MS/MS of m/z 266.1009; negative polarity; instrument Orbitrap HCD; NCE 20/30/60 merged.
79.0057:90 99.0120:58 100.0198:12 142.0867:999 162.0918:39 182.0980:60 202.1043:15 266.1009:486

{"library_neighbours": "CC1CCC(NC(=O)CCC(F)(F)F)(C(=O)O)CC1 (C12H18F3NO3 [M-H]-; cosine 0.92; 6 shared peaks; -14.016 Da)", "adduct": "[M-H]-", "candidate_formulas": "C17H17NS (0.0 ppm), C11H16F3NO3 (-0.2 ppm), C9H13N7O3 (+0.7 ppm), C14H15F2NO2 (+4.1 ppm); 7 CHNOPSFCl formulas within 5 ppm", "formula": "C11H16F3NO3", "precursor_ion": "C11H15F3NO3-", "smiles": "CC1(C(=O)O)CCCN(C(=O)CCC(F)(F)F)C1"}
